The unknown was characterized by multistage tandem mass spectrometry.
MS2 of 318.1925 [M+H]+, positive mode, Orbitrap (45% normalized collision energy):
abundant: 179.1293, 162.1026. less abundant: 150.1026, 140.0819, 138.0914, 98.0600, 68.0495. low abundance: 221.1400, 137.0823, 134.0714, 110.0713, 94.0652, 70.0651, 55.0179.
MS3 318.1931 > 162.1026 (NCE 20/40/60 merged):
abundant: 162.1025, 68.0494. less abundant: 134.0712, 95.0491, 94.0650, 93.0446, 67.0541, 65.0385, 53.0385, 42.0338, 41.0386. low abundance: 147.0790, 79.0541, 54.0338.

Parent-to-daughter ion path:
C16H24N5O2+ -(C7H12N2O2)-> C9H12N3+
Question: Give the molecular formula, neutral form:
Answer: C16H23N5O2
Question: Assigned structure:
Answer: N(Cc1nnc(C2CC2)n1C1CC1)C(=O)CC1CCCC(=O)N1
